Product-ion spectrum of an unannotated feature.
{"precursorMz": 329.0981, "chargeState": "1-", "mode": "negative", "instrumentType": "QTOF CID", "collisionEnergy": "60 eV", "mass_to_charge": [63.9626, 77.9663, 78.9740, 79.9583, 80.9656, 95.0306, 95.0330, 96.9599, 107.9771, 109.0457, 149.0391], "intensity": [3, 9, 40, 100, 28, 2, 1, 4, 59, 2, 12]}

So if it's [M-H]-, the molecule itself is 329.0981 + 1.0073 = 330.1054 Da.
Elemental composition C14H19FN2O4S (+1.3 ppm, RDBE 6), picked from 72 formulas within 10 ppm.
Diagnostic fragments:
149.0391 C4H9N2O2S-, loss of C10H9FO2
96.9599 HO4S-, loss of C14H17FN2
79.9583 O3S-, loss of C14H18FN2O
78.9740 HNO2S-, loss of C14H17FNO2
77.9663 NO2S-, loss of C14H18FNO2
Fragmentation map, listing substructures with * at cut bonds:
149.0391 *NS(=O)(=O)N1CCCC1
78.9740 *NS(*)(=O)=O
77.9663 *NS(*)(=O)=O
Verdict: O=C(O)C(CNS(=O)(=O)N1CCCC1)Cc1cccc(F)c1 (formula C14H19FN2O4S).
Isomers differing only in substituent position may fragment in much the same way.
